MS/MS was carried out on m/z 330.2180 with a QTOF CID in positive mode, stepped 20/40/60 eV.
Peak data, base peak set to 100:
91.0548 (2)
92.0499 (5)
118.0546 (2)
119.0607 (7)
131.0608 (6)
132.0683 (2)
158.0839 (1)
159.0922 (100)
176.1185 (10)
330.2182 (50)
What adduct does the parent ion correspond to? [M+H]+. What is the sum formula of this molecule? C19H27N3O2. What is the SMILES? CCC(NC(=O)CCCC1CCOCC1)c1nc2ccccc2[nH]1.
